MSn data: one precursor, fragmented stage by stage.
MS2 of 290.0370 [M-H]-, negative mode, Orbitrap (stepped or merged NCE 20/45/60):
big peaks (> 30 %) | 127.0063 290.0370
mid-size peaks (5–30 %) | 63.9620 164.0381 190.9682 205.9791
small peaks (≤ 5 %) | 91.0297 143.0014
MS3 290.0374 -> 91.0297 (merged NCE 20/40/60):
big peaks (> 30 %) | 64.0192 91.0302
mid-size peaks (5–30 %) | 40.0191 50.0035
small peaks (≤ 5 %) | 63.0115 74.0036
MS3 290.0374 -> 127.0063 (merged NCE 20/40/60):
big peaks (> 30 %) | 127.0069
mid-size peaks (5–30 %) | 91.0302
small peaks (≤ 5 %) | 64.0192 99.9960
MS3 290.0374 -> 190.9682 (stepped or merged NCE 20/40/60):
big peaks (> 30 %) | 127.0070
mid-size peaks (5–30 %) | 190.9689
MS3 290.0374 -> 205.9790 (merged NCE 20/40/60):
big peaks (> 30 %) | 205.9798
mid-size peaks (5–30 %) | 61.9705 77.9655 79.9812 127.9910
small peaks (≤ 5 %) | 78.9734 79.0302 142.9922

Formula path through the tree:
C10H13ClN3O3S- -(C5H10ClNO3S)-> C5H3N2-
C10H13ClN3O3S- -(C5H9NO3S)-> C5H4ClN2-
C10H13ClN3O3S- -(C5H9NO)-> C5H4ClN2O2S-
C10H13ClN3O3S- -(C5H8O)-> C5H5ClN3O2S-
1. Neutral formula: C10H14ClN3O3S
2. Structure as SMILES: CC1(NS(=O)(=O)c2cc(Cl)cnc2N)CCOC1
